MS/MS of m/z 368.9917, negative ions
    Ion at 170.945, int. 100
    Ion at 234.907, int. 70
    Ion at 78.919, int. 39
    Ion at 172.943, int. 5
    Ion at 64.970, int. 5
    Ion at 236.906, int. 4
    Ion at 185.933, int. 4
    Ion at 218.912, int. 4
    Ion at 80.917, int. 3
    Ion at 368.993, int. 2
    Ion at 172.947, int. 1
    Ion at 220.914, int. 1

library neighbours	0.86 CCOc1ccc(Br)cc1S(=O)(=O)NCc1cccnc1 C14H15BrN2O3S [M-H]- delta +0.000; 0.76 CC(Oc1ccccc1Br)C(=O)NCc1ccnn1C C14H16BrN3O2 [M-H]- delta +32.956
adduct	[M-H]-
neutral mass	369.9987
formula	C14H15BrN2O3S
fragments	234.907 C6H4BrO3S-, 170.945 C6H4BrO-, 78.919 Br-
rdbe	8
smiles	O=S(=O)(NCc1ccncc1)c1cc(Br)ccc1OCC
instrument	Bruker timsTOF Pro 2
collision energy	40 eV
ccs	173.7
